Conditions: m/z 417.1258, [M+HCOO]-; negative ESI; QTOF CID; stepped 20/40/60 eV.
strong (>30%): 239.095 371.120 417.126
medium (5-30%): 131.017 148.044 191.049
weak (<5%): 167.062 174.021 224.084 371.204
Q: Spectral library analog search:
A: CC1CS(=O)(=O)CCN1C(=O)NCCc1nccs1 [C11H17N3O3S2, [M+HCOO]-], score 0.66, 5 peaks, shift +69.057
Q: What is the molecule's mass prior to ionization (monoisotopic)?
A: 372.1274
Q: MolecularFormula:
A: C17H25ClN2O3S
Q: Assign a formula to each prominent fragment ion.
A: 371.120 C17H24ClN2O3S-; 239.095 C12H16ClN2O-; 191.049 C6H11N2O3S-; 148.044 C5H10NO2S-; 131.017 C5H7O2S-
Q: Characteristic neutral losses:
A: CH2O2 (formic acid from the adduct) to 371.120
Q: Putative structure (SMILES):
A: CC(C)C(CNC(=O)NCC1CCCS1(=O)=O)c1ccc(Cl)cc1
